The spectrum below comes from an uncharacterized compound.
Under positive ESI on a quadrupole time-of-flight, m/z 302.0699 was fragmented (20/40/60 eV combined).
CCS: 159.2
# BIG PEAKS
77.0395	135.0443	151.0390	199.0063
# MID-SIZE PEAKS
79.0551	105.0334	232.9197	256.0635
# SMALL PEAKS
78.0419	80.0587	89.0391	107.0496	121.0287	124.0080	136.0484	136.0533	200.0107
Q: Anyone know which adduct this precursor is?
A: [M+H]+
Q: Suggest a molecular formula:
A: C12H15NO6S
Q: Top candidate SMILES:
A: Cc1cc2c(cc1S(=O)(=O)N(C)C(C)C(=O)O)OCO2
